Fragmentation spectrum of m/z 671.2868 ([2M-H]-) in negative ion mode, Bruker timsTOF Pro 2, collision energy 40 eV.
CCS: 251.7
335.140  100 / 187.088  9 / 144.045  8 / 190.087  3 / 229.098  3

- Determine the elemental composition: C20H20N2O3
- Main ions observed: 335.140 C20H19N2O3-; 190.087 C11H12NO2-; 187.088 C11H11N2O-; 144.045 C9H6NO-
- Canonical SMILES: c1cc(C#N)cc(C2CN(C(=O)CCc3ccc(O)cc3)CCO2)c1
- Which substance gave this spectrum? 3-{4-[3-(4-hydroxyphenyl)propanoyl]morpholin-2-yl}benzonitrile
